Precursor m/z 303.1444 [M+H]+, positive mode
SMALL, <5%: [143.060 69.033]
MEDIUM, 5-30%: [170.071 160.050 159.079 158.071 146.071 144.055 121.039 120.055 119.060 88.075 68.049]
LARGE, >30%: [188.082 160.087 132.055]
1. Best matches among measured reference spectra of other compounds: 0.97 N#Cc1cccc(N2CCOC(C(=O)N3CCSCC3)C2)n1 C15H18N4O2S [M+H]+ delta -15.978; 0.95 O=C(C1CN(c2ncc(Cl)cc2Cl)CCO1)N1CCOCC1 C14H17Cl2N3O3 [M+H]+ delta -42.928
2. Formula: C15H18N4O3
3. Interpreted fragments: 188.082 C10H10N3O+; 170.071 C10H8N3+; 160.087 C9H10N3+; 146.071 C8H8N3+; 132.055 C7H6N3+
4. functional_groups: amide, nitrile, pyridine, morpholine
5. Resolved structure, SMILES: N#Cc1ccnc(N2CCOC(C(=O)N3CCOCC3)C2)c1
6. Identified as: 2-[2-(morpholine-4-carbonyl)morpholin-4-yl]pyridine-4-carbonitrile
7. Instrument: Orbitrap ID-X
8. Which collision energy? 60% (normalized)
